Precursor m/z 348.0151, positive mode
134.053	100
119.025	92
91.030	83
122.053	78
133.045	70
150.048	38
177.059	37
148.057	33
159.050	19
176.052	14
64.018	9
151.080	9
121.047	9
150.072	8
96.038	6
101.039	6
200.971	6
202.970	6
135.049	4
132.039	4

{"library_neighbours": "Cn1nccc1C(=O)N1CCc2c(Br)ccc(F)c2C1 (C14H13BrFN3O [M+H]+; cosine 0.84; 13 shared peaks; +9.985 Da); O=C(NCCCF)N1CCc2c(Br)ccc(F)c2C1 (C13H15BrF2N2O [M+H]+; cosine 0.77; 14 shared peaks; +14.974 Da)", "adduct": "[M+H]+", "formula": "C15H11BrFN3O", "groups": "amide; nitrile; benzene ring; aryl fluoride; aryl bromide", "smiles": "N#Cc1ccc(C(=O)N2CCc3c(Br)ccc(F)c3C2)[nH]1", "instrument": "Bruker timsTOF Pro 2", "collision_energy": "60 eV", "ccs": "172.3"}
